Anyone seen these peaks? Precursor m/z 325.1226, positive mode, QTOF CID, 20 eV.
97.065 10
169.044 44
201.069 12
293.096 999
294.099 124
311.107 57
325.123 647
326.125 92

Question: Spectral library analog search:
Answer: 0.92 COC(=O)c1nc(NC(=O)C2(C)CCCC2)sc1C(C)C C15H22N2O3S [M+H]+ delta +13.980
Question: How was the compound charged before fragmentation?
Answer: [M+H]+
Question: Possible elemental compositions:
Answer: C14H18FN4O2P (+0.6 ppm), C15H20N2O4S (+2.9 ppm), C10H18ClF5N4 (+4.0 ppm), C13H17FN6OS (-4.7 ppm), C14H23F2O2PS (+8.9 ppm); 61 CHNOPSFCl formulas within 10 ppm
Question: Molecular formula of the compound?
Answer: C15H20N2O4S
Question: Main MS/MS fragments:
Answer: 311.107 C14H19N2O4S+; 293.096 C14H17N2O3S+; 169.044 C7H9N2OS+
Question: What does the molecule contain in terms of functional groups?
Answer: ester; amide; methoxy; thiazole
Question: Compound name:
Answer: methyl 2-{2-oxabicyclo[4.1.0]heptane-7-amido}-5-(propan-2-yl)-1,3-thiazole-4-carboxylate
Question: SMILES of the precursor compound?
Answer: COC(=O)c1nc(NC(=O)C2C3CCCOC32)sc1C(C)C
